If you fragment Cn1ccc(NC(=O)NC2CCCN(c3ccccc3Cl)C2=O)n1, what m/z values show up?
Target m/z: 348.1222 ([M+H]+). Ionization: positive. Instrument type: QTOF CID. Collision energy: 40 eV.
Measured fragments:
w [up to 5%]: [225.079 [C11H14ClN2O+] 251.058 [C12H12ClN2O2+]]
m [5 to 30%]: [70.065 [C4H8N+] 96.056 [C4H6N3+] 98.072 [C4H8N3+] 207.069 [C11H12ClN2+]]
s [over 30%]: [124.051 [C5H6N3O+] 180.058 [C10H11ClN+]]
Ion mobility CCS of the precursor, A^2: 177.9
